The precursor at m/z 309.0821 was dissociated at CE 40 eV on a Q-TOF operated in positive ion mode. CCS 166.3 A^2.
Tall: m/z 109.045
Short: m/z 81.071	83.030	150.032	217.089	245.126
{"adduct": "[M+H]+", "formula": "C13H13FN4O2S", "diagnostic_ions": "109.045 = fluorobenzyl", "smiles": "CCn1ncc(C#N)c1NS(=O)(=O)Cc1cccc(F)c1"}
